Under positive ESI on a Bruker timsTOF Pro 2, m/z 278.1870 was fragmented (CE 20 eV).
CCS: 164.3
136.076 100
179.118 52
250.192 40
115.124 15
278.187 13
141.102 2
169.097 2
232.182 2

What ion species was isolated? [M+H]+. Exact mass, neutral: 277.1790. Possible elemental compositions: C8H23N9S (0.0 ppm), C15H23N3O2 (+2.5 ppm), C12H27N3O2S (-9.6 ppm); 8 CHNOPSFCl formulas within 10 ppm. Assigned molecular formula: C15H23N3O2. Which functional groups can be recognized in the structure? amide, lactam, piperazine. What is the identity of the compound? 3-(propan-2-yl)-4-(2-propyl-1H-pyrrole-3-carbonyl)piperazin-2-one. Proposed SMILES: CCCc1[nH]ccc1C(=O)N1CCNC(=O)C1C(C)C.
